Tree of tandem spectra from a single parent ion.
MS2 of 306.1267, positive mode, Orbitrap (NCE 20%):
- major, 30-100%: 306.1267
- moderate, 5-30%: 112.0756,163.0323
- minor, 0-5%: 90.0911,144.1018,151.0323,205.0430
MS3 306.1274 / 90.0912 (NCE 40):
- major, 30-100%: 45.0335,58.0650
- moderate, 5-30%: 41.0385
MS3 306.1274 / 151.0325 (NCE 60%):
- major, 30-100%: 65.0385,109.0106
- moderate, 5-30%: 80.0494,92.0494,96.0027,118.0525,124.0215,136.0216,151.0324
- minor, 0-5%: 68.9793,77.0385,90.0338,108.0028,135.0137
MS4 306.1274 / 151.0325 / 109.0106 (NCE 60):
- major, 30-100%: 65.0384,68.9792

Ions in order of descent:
C15H20N3O2S+, minus C11H8N2OS gives C4H12NO+
C15H20N3O2S+, minus C8H13NO2 gives C7H7N2S+, minus CH2N2 gives C6H5S+
What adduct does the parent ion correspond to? [M+H]+
Provide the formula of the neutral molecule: C15H19N3O2S
Proposed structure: COCCCNC(=O)C1CN(c2nc3ccccc3s2)C1
